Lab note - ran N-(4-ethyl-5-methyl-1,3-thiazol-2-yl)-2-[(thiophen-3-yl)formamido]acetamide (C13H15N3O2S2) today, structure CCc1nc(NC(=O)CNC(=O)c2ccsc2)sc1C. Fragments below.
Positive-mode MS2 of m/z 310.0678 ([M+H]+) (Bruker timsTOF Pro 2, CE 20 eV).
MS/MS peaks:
productMz = np.array([110.9902, 140.0171, 143.0643, 145.0605, 168.0118, 310.0679])
intensity = np.array([5, 4, 100, 5, 5, 8])
annotation = ["C5H3OS+", "C6H6NOS+", "C6H11N2S+", "", "C7H6NO2S+", "C13H16N3O2S2+"]
Collision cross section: 171.8
